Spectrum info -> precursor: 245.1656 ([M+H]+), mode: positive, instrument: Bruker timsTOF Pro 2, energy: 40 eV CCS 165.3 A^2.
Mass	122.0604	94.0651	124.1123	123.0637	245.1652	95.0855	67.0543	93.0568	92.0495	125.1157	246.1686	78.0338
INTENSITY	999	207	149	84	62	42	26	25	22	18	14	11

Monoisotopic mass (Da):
244.1576
Q: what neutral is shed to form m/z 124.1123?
C7H7NO
Formula:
C15H20N2O
From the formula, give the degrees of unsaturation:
7
Identify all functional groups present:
amide, pyridine, pyrrolidine
Can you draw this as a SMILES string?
Cc1cncc(C(=O)N2CC3CCCCC3C2)c1
